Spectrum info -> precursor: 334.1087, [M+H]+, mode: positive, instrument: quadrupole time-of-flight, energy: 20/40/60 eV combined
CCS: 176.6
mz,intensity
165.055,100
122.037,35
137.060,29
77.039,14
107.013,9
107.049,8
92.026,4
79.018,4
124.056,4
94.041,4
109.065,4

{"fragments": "124.056 C7H7FN+, 122.037 C7H6O2+, 109.065 C7H9O+, 107.049 C7H7O+, 94.041 C6H6O+, 92.026 C6H4O+, 77.039 C6H5+", "formula": "C17H16FNO5", "name": "2-[(3,5-dimethoxyphenyl)formamido]-2-(2-fluorophenyl)acetic acid", "smiles": "COc1cc(OC)cc(C(=O)NC(C(=O)O)c2ccccc2F)c1"}
